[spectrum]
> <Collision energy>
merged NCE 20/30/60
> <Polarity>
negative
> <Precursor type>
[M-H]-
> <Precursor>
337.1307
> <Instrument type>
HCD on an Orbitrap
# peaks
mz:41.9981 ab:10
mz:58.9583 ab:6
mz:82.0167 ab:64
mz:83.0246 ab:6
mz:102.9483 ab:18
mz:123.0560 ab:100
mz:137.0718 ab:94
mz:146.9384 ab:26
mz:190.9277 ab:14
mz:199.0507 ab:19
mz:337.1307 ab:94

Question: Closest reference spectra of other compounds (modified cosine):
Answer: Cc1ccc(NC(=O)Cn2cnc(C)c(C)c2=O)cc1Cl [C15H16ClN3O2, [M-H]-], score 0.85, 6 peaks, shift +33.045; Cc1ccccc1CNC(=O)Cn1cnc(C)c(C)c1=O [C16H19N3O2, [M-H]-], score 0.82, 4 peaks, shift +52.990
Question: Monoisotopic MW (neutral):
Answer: 338.1379
Question: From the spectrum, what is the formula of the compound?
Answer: C18H18N4O3
Question: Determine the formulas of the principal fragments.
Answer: 199.0507 C11H7N2O2-, 137.0718 C7H9N2O-, 123.0560 C6H7N2O-, 41.9981 CNO-
Question: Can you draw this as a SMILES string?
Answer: Cc1ncn(CC(=O)NCc2cncc(-c3ccco3)c2)c(=O)c1C
